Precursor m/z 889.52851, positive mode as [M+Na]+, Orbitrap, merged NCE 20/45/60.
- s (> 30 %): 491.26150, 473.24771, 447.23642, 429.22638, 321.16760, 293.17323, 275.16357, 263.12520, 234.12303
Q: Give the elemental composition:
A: C47H78O14
Q: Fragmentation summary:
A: 447.23642 C23H36NaO7+, 321.16760 C16H26NaO5+, 293.17323 C15H26NaO4+, 275.16357 C17H23O3+, 263.12520 C13H20NaO4+
Q: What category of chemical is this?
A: Fatty Acyls / Fatty acids and conjugates
Q: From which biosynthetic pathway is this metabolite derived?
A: Polyketides / Polyethers
Q: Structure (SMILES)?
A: COC1CCC(OC2CC(C3(C)CCC4(CC(O)C(C)C(C(C)C=C(C)C(=O)C(C)CC(C)C(=O)O)O4)O3)OC3(OC(C4OC(O)(CO)C(C)CC4C)CC3C)C2C)OC1C
Q: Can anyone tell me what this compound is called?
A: Dianemycin
Q: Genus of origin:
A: Streptomyces
